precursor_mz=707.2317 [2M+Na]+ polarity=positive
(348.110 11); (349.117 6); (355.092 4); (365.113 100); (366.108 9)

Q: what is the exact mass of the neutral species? 342.1216. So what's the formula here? C18H18N2O5. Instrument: Bruker timsTOF Pro 2. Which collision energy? 20 eV. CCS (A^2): 254.9.
